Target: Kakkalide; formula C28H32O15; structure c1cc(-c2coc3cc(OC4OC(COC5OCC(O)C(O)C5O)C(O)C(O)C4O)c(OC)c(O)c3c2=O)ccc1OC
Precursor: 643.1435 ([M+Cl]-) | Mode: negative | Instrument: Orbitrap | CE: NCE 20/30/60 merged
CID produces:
# intense
298.0483, 313.0719, 321.0496
# moderate
78.9585, 195.0057, 283.0248
# faint
96.9690, 176.9952, 315.0872
